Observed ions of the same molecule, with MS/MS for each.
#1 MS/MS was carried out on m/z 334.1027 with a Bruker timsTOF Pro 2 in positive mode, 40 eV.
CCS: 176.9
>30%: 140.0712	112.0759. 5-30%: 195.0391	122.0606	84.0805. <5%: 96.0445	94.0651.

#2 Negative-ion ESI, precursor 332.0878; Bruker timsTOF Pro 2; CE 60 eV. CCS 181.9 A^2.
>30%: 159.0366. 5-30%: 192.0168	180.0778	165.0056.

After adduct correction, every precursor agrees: 333.0954 from 334.1027 as [M+H]+; 333.0951 from 332.0878 as [M-H]-.
Formula	C16H16FN3O2S
Fragments	from the [M+H]+ precursor, 195.0391 C9H8FN2S+; 140.0712 C7H10NO2+; 122.0606 C7H8NO+; 112.0759 C6H10NO+; 84.0805 C5H10N+
Smiles	CN1CCC(C(=O)Nc2ncc(-c3cccc(F)c3)s2)CC1=O
